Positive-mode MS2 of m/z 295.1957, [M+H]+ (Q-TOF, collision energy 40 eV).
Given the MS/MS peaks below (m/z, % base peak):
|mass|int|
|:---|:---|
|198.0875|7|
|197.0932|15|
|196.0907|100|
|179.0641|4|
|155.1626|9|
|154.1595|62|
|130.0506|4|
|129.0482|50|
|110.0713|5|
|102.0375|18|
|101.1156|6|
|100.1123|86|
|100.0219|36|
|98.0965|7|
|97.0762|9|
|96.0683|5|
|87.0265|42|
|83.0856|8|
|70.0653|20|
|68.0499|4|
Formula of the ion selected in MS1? C15H27N4S+
Neutral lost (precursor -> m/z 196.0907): C6H13N
Neutral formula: C15H26N4S
Any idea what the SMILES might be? CC1CCCN(C(C)(C)CNc2nc(C3CC3)ns2)C1
